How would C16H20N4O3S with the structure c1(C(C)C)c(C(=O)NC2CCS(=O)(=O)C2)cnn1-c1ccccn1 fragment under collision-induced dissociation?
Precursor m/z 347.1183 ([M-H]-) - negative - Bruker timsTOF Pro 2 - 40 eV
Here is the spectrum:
# Product m/z;Height;annotation
93.047;1.00;
78.986;0.48;CH3O2S-
63.963;0.36;O2S-
92.051;0.28;C6H6N-
186.105;0.24;C11H12N3-
117.047;0.10;C7H5N2-
92.055;0.04;C3H10NS-
229.111;0.03;C12H13N4O-
212.086;0.03;C9H14N3OS-
96.046;0.02;C5H6NO-
